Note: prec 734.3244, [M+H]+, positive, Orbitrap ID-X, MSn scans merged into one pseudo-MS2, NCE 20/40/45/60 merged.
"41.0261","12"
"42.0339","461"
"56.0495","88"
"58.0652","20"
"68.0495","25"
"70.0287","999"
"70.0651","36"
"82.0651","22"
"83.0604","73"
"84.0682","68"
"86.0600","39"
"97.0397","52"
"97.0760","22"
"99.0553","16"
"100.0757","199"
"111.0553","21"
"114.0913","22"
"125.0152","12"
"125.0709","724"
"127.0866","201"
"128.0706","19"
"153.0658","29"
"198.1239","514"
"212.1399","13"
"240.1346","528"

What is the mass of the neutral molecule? 733.3162
Candidate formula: C40H49Cl2N5O4
What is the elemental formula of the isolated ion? C40H50Cl2N5O4+
Note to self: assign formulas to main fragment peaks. 240.1346 C11H18N3O3+, 198.1239 C9H16N3O2+, 125.0709 C6H9N2O+, 70.0287 C3H4NO+, 42.0339 C2H4N+
Identify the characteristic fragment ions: 100.0757 = methylene-morpholinium
Which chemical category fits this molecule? Phenylpropanoids and polyketides > Stilbenes
Structure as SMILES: CC(C)(C)c1ccc(C2=NC(C)(c3ccc(Cl)cc3)C(C)(c3ccc(Cl)cc3)N2C(=O)N2CCN(CC(=O)N3CCOCC3)CC2)c(OCC)c1
